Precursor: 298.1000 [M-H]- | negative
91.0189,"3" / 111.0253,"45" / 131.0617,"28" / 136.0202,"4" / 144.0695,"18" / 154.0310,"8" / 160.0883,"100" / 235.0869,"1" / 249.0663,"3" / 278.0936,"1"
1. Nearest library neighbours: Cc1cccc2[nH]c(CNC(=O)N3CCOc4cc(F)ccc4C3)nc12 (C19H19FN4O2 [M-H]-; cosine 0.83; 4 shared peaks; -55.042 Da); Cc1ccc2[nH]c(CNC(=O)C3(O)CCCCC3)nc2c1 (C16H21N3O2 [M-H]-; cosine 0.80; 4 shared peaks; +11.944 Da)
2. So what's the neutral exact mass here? 299.1070
3. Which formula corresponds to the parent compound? C16H14FN3O2
4. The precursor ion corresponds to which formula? C16H13FN3O2-
5. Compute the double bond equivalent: 11
6. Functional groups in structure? amide, phenol, benzene ring, imidazole, aryl fluoride
7. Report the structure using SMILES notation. Cc1cccc2[nH]c(CNC(=O)c3ccc(O)cc3F)nc12
8. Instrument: Bruker timsTOF Pro 2
9. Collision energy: 40 eV
10. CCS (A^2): 175.2
